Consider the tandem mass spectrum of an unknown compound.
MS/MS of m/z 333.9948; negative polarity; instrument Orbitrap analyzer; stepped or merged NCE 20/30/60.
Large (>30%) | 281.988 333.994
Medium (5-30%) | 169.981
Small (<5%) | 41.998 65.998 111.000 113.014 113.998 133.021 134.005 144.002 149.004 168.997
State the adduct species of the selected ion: [M-H]-
So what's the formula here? C15H8Cl2FN3O
What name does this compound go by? SC99
Enter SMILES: c1cc(C(=O)C(C#N)=NNc2ccc(F)c(Cl)c2)ccc1Cl
